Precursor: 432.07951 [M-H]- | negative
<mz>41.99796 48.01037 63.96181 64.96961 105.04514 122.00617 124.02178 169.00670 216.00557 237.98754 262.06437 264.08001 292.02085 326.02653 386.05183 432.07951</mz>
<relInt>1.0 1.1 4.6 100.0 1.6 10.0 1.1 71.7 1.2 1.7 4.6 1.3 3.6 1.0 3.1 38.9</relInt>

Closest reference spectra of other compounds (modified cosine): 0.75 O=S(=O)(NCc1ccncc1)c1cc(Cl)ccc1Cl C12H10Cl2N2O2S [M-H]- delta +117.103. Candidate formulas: C15H18Cl2F5N5 (+1.9 ppm), C18H19N5O4S2 (-2.4 ppm), C14H21ClN7O3PS (+3.5 ppm); 139 CHNOPSFCl formulas within 5 ppm. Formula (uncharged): C18H19N5O4S2. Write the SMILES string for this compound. c1ccncc1CNS(=O)(=O)c1cc(-c2nnc(C(=O)N3CCCC3)o2)sc1C. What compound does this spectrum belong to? 2-METHYL-N-[(PYRIDIN-3-YL)METHYL]-5-[5-(PYRROLIDINE-1-CARBONYL)-1,3,4-OXADIAZOL-2-YL]THIOPHENE-3-SULFONAMIDE. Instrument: Orbitrap ID-X. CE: NCE 20/30/60 merged.
